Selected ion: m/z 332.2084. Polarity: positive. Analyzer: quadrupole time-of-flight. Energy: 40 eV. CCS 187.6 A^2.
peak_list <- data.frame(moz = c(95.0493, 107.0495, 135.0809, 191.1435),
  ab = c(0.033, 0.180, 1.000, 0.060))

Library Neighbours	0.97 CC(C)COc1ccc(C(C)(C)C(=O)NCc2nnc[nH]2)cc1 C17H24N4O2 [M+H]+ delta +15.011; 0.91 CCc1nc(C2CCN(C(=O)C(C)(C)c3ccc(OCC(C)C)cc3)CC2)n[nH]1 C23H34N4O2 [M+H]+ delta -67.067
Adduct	[M+H]+
Formula	C17H25N5O2
Fragments	191.1435 C13H19O+; 135.0809 C9H11O+; 107.0495 C7H7O+
Smiles	CC(C)COc1ccc(C(C)(C)C(=O)N(C)Cc2nnn[nH]2)cc1
